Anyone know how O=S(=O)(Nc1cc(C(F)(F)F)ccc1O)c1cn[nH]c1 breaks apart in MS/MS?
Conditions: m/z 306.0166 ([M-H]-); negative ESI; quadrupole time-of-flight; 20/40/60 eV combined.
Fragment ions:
67.0304	9	C3H3N2-
106.0103	3
130.9924	100	C3H3N2O2S-
134.0046	3	C7HFNO-
154.0116	37
174.0175	9	C7H3F3NO-
202.0422	2
222.0489	2
237.9793	62	C7H3F3NO3S-
286.0106	27	C10H6F2N3O3S-
306.0178	27	C10H7F3N3O3S-
